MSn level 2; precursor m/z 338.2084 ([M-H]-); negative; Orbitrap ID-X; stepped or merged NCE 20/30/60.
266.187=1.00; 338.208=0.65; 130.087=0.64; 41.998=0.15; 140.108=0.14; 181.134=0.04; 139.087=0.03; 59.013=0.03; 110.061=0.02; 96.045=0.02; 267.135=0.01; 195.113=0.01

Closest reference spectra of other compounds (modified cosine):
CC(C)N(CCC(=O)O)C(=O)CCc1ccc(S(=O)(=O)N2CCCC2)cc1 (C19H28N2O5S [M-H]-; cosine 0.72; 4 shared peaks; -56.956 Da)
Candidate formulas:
C17H29N3O4 (-0.4 ppm), C17H35ClFNS (-1.8 ppm), C12H30ClN7O2 (+2.1 ppm), C18H30FN3S (+3.6 ppm), C14H30FN3O5 (-3.8 ppm); 11 CHNOPSFCl formulas within 5 ppm
Neutral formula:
C17H29N3O4
Fragment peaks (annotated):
266.187 C14H24N3O2-, 181.134 C10H17N2O-, 140.108 C8H14NO-, 139.087 C7H11N2O-, 130.087 C6H12NO2-, 41.998 CNO-
Do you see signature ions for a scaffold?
59.013 = acetate or sugar cross-ring ion; 41.998 = cyanate
Structure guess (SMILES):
CC(C)N(CCC(=O)O)C(=O)C1CCCN(C(=O)N2CCCC2)C1
